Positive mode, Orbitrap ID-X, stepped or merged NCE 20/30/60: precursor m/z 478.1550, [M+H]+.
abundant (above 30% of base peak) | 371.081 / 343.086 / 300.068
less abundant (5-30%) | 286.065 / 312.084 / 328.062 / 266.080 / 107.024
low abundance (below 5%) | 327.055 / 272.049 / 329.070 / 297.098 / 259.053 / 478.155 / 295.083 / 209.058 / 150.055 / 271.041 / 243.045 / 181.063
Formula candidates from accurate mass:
C24H23N5O4S (+1.4 ppm), C16H30ClF5NO5P (+1.5 ppm), C22H25FN3O6P (+2.6 ppm), C30H24NO3P (-3.5 ppm), C15H27Cl2F6N5O (-4.1 ppm); 158 CHNOPSFCl formulas within 5 ppm
Anyone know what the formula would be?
C24H23N5O4S
Major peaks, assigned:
371.081 C17H15N4O4S+; 343.086 C16H15N4O3S+; 327.055 C15H11N4O3S+
Identify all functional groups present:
amide, methoxy, thioether, benzene ring, pyrimidine
Resolved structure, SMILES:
COc1ccccc1-c1nc(SCC(=O)Nc2ccccc2C)c2c(=O)n(C)c(=O)n(C)c2n1
